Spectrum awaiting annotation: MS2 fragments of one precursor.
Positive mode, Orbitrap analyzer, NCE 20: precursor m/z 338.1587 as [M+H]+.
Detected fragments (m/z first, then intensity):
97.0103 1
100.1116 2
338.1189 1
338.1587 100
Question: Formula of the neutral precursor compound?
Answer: C16H18F3N5
Question: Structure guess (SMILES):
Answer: Cc1cc(CNc2nccc(C(F)(F)F)n2)cc(N2CCCC2)n1
